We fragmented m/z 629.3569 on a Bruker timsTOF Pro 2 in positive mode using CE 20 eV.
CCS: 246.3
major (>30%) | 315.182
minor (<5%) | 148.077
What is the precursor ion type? [2M+H]+. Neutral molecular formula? C17H22N4O2. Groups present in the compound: amide, secondary amine, benzene ring, pyrazole. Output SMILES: CC(C)n1ccc(CNC(=O)C2NCCOc3ccccc32)n1. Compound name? N-{[1-(propan-2-yl)-1H-pyrazol-3-yl]methyl}-2,3,4,5-tetrahydro-1,4-benzoxazepine-5-carboxamide.
